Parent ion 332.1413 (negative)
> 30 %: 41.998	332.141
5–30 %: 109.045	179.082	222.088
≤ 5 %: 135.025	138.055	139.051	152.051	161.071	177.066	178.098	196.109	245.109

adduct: [M-H]-
formula: C17H20FN3O3
precursor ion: C17H19FN3O3-
smiles: Cc1noc(C2CC(O)C(CNC(=O)Cc3ccc(F)cc3)C2)n1
instrument: Orbitrap ID-X, MSn scans merged into one pseudo-MS2
collision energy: NCE 20/30/40/60 merged
